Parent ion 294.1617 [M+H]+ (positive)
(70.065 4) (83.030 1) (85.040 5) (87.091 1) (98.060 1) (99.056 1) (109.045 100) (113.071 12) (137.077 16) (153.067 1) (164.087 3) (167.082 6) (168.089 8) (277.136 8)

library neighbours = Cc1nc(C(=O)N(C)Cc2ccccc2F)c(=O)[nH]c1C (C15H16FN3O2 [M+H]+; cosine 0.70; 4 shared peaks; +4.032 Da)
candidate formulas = C15H20FN3O2 (+1.6 ppm), C14H25ClFNO2 (-4.6 ppm), C18H19N3O (+5.5 ppm); 15 CHNOPSFCl formulas within 10 ppm
formula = C15H20FN3O2
precursor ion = C15H21FN3O2+
fragments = 277.136 C15H18FN2O2+, 168.089 C8H12N2O2+, 137.077 C9H10F+, 113.071 C5H9N2O+, 109.045 C7H6F+
neutral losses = H3N (ammonia) to 277.136
smiles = O=C(NC1CCN(C(N)=O)C1)C(C)Cc1cccc(F)c1
instrument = Bruker timsTOF Pro 2
collision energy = 40 eV
ccs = 160.2
